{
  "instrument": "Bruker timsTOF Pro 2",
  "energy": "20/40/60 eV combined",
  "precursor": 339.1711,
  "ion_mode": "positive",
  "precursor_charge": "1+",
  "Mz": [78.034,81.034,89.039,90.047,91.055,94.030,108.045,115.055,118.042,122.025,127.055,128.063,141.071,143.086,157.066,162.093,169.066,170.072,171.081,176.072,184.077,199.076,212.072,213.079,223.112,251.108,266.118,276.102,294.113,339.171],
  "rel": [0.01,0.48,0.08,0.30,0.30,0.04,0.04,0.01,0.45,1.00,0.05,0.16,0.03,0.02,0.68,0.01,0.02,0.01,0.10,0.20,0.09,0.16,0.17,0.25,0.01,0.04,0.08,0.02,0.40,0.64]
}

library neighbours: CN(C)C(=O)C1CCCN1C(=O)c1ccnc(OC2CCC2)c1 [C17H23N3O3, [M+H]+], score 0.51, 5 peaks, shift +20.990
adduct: [M+H]+
neutral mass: 338.1630
candidate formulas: C20H22N2O3 (+2.3 ppm), C16H26F3O2P (+4.6 ppm), C15H28FO5P (-6.0 ppm), C17H26N2O3S (-7.7 ppm), C15H20F2N6O (-8.4 ppm); 45 CHNOPSFCl formulas within 10 ppm
formula: C20H22N2O3
precursor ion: C20H23N2O3+
diagnostic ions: 91.055 = benzyl/tropylium
smiles: CN(C)Cc1ccc(C(=O)N(Cc2ccco2)Cc2ccco2)cc1
name: 4-[(dimethylamino)methyl]-N,N-bis[(furan-2-yl)methyl]benzamide
